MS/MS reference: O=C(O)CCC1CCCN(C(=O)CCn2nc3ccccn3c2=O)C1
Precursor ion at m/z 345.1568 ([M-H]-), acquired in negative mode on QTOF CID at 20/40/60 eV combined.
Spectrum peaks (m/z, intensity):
[134.0366,902]
[210.1127,1000]
[263.0860,119]
[345.1574,464]
CCS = 187.5
